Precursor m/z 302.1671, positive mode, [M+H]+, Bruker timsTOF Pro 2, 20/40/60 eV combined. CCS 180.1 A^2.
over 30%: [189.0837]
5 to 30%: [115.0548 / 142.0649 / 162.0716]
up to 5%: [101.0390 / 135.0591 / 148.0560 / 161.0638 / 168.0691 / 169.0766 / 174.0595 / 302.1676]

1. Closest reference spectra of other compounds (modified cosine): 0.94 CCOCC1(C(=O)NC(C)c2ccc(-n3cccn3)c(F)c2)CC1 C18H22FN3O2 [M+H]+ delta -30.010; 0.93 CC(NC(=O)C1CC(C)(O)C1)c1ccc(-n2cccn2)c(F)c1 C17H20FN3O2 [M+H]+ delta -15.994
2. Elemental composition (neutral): C17H20FN3O
3. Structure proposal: CC(NC(=O)C1(C)CCC1)c1ccc(-n2cccn2)c(F)c1
4. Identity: N-[(1S)-1-[3-fluoro-4-(1H-pyrazol-1-yl)phenyl]ethyl]-1-methylcyclobutane-1-carboxamide
